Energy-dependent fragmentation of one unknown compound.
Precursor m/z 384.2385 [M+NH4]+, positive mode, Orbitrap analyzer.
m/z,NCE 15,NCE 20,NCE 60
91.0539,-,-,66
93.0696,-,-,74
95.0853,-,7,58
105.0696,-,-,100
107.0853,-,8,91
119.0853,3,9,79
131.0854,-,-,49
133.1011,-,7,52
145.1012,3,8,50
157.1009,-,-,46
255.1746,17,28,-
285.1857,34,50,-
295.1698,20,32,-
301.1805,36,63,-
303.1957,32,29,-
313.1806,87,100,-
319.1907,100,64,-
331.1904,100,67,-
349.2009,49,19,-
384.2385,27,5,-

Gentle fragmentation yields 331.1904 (C20H27O4+) as the main ion, while stronger fragmentation makes 105.0696 (C8H9+) the main ion.
1. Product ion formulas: 349.2009 C20H29O5+; 331.1904 C20H27O4+; 319.1907 C19H27O4+; 313.1806 C20H25O3+; 303.1957 C19H27O3+; 301.1805 C19H25O3+; 295.1698 C20H23O2+; 285.1857 C19H25O2+
2. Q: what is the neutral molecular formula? C20H30O6
3. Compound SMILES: CC1(CCC2=CC(O)OC2=O)C(C)CCC2(C)C1CC(O)C(O)C21CO1
4. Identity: challenge-230
